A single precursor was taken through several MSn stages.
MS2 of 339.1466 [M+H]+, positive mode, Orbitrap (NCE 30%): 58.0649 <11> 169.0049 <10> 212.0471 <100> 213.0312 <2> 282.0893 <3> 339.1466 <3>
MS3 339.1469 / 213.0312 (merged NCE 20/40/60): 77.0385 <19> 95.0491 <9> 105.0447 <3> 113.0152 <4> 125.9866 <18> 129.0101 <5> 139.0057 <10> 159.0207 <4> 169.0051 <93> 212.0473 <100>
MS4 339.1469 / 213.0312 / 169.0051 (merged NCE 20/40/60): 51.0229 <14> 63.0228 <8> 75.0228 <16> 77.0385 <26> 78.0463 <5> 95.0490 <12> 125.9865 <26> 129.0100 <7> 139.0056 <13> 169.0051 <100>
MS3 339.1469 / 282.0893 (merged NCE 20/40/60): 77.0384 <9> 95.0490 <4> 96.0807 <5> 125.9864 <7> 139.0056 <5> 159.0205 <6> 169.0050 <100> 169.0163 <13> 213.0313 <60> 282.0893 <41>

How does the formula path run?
C17H24ClN2O3+, minus C7H14N2 gives C10H10ClO3+, minus C2H4O gives C8H6ClO2+
C17H24ClN2O3+, minus C3H7N gives C14H17ClNO3+
{"formula": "C17H23ClN2O3", "smiles": "CCN1CCC2(CC1)OCCN2C(=O)c1ccc(OC)c(Cl)c1", "name": "4-(3-chloro-4-methoxybenzoyl)-8-ethyl-1-oxa-4,8-diazaspiro[4.5]decane"}
